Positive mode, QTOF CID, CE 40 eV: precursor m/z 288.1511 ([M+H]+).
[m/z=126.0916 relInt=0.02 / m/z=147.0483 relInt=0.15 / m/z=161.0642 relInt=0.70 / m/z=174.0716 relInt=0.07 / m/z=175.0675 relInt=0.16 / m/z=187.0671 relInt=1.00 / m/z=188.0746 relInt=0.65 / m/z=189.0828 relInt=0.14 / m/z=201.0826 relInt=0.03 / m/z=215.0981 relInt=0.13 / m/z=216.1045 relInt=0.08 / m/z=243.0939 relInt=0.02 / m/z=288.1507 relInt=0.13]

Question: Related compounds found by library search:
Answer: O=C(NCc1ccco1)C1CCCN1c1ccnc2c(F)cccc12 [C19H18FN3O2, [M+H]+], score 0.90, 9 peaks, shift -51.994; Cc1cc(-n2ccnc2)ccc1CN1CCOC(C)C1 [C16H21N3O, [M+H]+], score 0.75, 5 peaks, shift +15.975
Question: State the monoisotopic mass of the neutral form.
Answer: 287.1434
Question: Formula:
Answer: C16H18FN3O
Question: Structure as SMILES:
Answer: c12ccc(F)cc1nccc2N1CCCC1C(=O)N(C)C
